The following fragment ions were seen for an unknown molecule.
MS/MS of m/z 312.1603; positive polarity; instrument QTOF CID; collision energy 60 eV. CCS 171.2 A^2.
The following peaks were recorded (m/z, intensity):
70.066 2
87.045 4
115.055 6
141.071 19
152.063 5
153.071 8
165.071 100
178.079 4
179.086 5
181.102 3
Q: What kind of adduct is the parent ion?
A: [M+H]+
Q: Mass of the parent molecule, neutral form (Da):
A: 311.1521
Q: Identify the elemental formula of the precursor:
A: C19H22NO3+
Q: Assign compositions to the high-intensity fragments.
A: 179.086 C14H11+, 178.079 C14H10+, 165.071 C13H9+, 153.071 C12H9+, 152.063 C12H8+, 141.071 C11H9+, 87.045 C4H7O2+
Q: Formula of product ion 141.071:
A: C11H9+
Q: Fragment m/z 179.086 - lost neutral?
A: C5H11NO3
Q: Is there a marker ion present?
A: 70.066 = pyrrolinium (proline/pyrrolidine immonium)
Q: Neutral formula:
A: C19H21NO3
Q: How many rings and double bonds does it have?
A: 10
Q: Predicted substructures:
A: amide, benzene ring, pyrrolidine
Q: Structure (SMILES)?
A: c1cc(C2CCCN2C(=O)C2COCCO2)c2ccccc2c1
Q: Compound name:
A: 1-(1,4-dioxane-2-carbonyl)-2-(naphthalen-1-yl)pyrrolidine
